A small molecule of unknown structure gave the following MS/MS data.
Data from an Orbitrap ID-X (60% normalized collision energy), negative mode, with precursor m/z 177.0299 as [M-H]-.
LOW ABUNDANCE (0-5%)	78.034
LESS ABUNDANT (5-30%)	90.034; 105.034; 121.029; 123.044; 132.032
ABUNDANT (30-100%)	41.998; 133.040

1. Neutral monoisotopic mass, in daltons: 178.0378
2. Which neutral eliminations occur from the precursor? CO2 (carbon dioxide) to 133.040
3. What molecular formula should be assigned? C8H6N2O3
4. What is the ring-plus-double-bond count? 7
5. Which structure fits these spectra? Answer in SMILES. O=C(O)c1ccc2[nH][nH]c(=O)c2c1
